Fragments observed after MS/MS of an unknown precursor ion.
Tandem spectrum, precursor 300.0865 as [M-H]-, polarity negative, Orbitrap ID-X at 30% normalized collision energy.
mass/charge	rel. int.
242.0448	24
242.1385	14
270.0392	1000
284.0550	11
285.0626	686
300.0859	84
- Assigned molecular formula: C16H15NO5
- State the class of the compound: Organoheterocyclic compounds > Quinolines and derivatives > Benzoquinolines
- Substructures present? phenol, methoxy, benzene ring, pyridine
- Compound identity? 1,5-dihydroxy-2,3-dimethoxy-10-methyl-9-acridone
- Predicted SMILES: COc1cc2c(c(O)c1OC)c(=O)c1cccc(O)c1n2C
- Which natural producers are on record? Pleiospermium alatum, Glycosmis angustifolia, Glycosmis pentaphylla
